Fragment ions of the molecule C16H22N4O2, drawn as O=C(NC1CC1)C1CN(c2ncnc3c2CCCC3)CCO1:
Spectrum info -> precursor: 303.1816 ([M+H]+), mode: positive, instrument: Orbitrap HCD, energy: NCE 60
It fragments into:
5-30%: m/z 68.0493 [C4H6N+] 135.0915 [C8H11N2+] 149.1073 174.1026 [C10H12N3+] 176.0819 [C9H10N3O+] 190.0974 [C10H12N3O+] 190.1338 [C11H16N3+] 303.1816 [C16H23N4O2+]
>30%: m/z 148.0867 [C8H10N3+] 162.1024 [C9H12N3+] 176.1181 [C10H14N3+] 218.1288 [C12H16N3O+]
